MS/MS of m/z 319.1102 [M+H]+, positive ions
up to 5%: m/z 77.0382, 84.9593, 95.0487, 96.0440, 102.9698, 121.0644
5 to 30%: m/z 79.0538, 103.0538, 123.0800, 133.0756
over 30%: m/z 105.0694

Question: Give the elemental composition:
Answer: C16H18N2O3S
Question: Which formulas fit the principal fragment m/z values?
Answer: 133.0756 C8H9N2+, 105.0694 C8H9+, 103.0538 C8H7+
Question: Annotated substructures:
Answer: sulfonamide, benzene ring, pyridine
Question: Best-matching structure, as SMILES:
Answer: Cc1ccc(C)c(S(=O)(=O)N2CC(Oc3ccncc3)C2)c1
Question: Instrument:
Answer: Orbitrap ID-X
Question: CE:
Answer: 60% (normalized)
